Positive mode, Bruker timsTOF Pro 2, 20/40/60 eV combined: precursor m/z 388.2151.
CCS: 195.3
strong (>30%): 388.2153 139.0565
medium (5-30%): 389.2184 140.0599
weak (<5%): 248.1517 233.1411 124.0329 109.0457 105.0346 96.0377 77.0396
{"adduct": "[M+H]+", "candidate_formulas": "C20H26FN5O2 (+2.0 ppm), C15H26F5N5O (+5.4 ppm), C17H27F6N3 (-8.0 ppm); 55 CHNOPSFCl formulas within 10 ppm", "formula": "C20H26FN5O2", "smiles": "c1(C(=O)NC)nc(C)c(C)c(N2CCC(NCc3ccc(OC)c(F)c3)C2)n1"}
